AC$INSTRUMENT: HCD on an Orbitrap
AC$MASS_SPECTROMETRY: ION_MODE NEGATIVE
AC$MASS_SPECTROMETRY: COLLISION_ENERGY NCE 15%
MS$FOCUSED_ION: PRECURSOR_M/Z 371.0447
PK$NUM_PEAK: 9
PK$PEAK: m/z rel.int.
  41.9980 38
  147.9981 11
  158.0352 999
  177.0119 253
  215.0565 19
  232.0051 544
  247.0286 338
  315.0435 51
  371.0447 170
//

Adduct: [M-H]-
Formula: C16H12N4O5S
Fragments: 247.0286 C10H7N4O2S-, 41.9980 CNO-
Smiles: COC(=O)c1ccc(CSc2n[nH]c(=O)c3cc(-c4ccco4)nn23)o1
Name: METHYL 5-({[2-(FURAN-2-YL)-4-OXO-4H,5H-PYRAZOLO[1,5-D][1,2,4]TRIAZIN-7-YL]SULFANYL}METHYL)FURAN-2-CARBOXYLATE
